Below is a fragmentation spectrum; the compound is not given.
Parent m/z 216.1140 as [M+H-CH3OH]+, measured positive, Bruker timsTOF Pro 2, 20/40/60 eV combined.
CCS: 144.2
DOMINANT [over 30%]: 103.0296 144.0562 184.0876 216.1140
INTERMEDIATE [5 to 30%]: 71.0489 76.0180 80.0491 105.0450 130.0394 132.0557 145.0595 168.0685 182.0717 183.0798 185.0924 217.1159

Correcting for [M+H-CH3OH]+, the parent compound comes out at 216.1140 + 31.0189 = 247.1329 Da.
6 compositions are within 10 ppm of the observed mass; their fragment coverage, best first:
C13H17N3O2 +3.5 ppm, 84%
C10H18FN3O3 -1.1 ppm, 32%
C8H17F4N3O +8.8 ppm, 30%
C11H22NO3P -3.2 ppm, 6%
C12H22ClNO2 -3.9 ppm, 6%
Fragment-based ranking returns C13H17N3O2; error = +3.5 ppm, RDBE = 7.
Which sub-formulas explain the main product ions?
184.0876 C11H10N3+, loss of methanol (CH4O)
183.0798 C11H9N3+, loss of CH5O
182.0717 C11H8N3+, loss of CH6O
144.0562 C8H6N3+, loss of C4H8O
105.0450 C6H5N2+, loss of C6H9NO
103.0296 C6H3N2+, loss of C6H11NO
80.0491 C5H6N+, loss of C7H8N2O
76.0180 C5H2N+, loss of C7H12N2O
71.0489 C4H7O+, loss of C8H7N3
Explained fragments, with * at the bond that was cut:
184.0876 *CC1CC(*)CN1c1ncccc1C#N
183.0798 *CC1CC(*)CN1c1ncccc1C#N
182.0717 *CC1CC(*)CN1c1ncccc1C#N
105.0450 *c1ncccc1C#N
Solution: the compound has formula C13H17N3O2 and SMILES COCC1CC(OC)CN1c1ncccc1C#N.
